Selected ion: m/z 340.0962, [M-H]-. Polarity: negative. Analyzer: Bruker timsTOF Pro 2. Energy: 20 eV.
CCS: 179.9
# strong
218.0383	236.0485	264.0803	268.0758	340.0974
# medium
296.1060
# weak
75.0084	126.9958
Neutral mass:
341.1030
Possible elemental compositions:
C15H12FN7O2 (-0.5 ppm), C16H20ClNO5 (+1.4 ppm), C17H16ClN5O (-2.5 ppm), C11H16N7O4P (+9.8 ppm); 75 CHNOPSFCl formulas within 10 ppm
Write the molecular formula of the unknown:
C16H20ClNO5
Elucidated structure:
CCOc1cc(Cl)ccc1C(=O)N1CCC(COC)(C(=O)O)C1
